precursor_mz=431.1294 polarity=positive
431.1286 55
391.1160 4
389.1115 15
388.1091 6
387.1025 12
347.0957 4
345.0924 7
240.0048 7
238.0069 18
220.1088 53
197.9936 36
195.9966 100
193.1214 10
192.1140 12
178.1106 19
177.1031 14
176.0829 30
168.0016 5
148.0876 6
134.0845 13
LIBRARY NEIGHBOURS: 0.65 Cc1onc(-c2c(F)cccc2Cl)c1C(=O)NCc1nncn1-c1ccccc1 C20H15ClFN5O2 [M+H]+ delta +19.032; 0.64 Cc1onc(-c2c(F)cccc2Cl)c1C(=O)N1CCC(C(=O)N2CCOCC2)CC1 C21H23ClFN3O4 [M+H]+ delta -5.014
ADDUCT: [M+H]+
FORMULA: C21H20ClFN4O3
FRAGMENTS: 387.1025 C19H17ClFN4O2+; 345.0924 C17H15ClFN4O+; 238.0069 C11H6ClFNO2+; 195.9966 C9H4ClFNO+; 168.0016 C8H4ClFN+
SMILES: c1cnc(N2CCOCC2)cc1CNC(=O)c1c(-c2c(F)cccc2Cl)noc1C
INSTRUMENT: Bruker timsTOF Pro 2
COLLISION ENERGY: 40 eV
CCS: 199.9
